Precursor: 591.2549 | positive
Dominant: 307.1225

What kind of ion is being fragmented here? [2M+Na]+. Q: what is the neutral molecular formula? C17H17FN2O. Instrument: Bruker timsTOF Pro 2. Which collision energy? stepped 20/40/60 eV. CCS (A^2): 241.0.
